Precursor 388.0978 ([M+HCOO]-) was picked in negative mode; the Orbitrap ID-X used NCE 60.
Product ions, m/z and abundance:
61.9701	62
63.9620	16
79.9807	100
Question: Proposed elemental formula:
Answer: C17H17N3O3S
